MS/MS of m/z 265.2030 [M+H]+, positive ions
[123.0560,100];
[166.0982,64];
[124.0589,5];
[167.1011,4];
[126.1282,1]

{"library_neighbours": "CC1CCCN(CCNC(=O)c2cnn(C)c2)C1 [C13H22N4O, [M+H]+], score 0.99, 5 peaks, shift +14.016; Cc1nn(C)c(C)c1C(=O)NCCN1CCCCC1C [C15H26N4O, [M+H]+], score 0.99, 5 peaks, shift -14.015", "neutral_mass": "264.1950", "formula": "C14H24N4O", "fragments": "166.0982 C8H12N3O+; 123.0560 C6H7N2O+", "groups": "amide; tertiary amine; piperidine; pyrazole", "smiles": "Cc1c(C(=O)NCCN2CCCCC2C)cnn1C", "instrument": "Bruker timsTOF Pro 2", "collision_energy": "40 eV", "ccs": "164.7"}
